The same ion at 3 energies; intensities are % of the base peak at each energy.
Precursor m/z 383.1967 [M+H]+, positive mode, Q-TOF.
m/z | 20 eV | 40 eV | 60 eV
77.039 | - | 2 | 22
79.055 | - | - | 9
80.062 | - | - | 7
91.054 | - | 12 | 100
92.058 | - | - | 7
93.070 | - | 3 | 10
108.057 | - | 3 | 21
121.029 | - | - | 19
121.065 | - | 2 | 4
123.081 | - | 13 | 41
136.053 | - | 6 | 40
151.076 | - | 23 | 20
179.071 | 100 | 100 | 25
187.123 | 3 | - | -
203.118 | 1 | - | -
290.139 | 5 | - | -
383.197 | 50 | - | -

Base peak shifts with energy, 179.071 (C10H11O3+) first, then 91.054 (C7H7+) at the top of the ramp.
1. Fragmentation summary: 179.071 C10H11O3+; 151.076 C9H11O2+; 136.053 C8H8O2+; 123.081 C8H11O+; 121.029 C7H5O2+; 108.057 C7H8O+; 93.070 C7H9+; 91.054 C7H7+
2. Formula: C22H26N2O4
3. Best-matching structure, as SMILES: COc1cc(C(=O)N2CCC(C(=O)Nc3ccccc3)CC2)cc(OC)c1C
